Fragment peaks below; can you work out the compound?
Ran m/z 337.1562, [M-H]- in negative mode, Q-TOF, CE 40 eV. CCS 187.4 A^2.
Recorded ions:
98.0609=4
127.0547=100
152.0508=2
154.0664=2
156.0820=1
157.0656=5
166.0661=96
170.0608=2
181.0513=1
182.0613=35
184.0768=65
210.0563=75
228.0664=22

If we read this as [M-H]-, the neutral should be 337.1562 + 1.0073 = 338.1635 Da.
45 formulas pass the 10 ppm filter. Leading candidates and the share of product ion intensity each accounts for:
C13H22N8OS -0.7 ppm, 100%
C20H22N2O3 +1.3 ppm, 100%
C10H20F2N8O3 +2.5 ppm, 100%
C11H27N6O2PS -5.6 ppm, 97%
Candidate C20H22N2O3 preferred (+1.3 ppm, RDBE 11); candidates such as C13H22N8OS achieve the same coverage only with more heteroatom kinds.
My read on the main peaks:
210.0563 C13H8NO2-, loss of C7H13NO
184.0768 C12H10NO-, loss of C8H11NO2
182.0613 C12H8NO-, loss of C8H13NO2
166.0661 C12H8N-, loss of C8H13NO3
127.0547 C10H7-, loss of C10H14N2O3
Bond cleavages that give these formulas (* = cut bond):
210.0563 *C(=O)CNC(=O)c1ccc2ccccc2c1
184.0768 *CNC(=O)c1ccc2ccccc2c1
182.0613 *CNC(=O)c1ccc2ccccc2c1
127.0547 *c1ccc2ccccc2c1
Note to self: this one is O=C(NCC(=O)N1CCOCC12CCC2)c1ccc2ccccc2c1, C20H22N2O3.
